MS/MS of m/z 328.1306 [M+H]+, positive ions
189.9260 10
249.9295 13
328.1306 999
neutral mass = 327.1232
formula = C18H13N7
instrument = Orbitrap ID-X
collision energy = NCE 20
